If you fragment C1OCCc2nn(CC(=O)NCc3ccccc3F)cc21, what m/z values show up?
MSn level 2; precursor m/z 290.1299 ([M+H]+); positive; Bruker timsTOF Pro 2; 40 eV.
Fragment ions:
-----
83.0294,0.06
107.0609,0.15
109.0454,1.00
137.0717,0.20
215.0991,0.03
-----
